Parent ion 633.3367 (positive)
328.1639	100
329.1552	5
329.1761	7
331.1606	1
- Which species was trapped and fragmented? [2M+Na]+
- Elemental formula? C16H23N3O3
- MS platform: Bruker timsTOF Pro 2
- Which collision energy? 20 eV
- CCS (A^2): 258.6
